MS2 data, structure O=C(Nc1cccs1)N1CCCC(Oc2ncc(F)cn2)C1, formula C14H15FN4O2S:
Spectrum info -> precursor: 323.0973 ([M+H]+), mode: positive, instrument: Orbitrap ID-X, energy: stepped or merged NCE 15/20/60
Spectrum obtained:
(56.0492;11)(C3H6N+) (67.0539;12)(C5H7+) (84.0803;58)(C5H10N+) (110.0596;7)(C6H8NO+) (126.0004;8)(C5H4NOS+) (209.0742;100)(C10H13N2OS+) (224.0832;5)(C10H11FN3O2+).
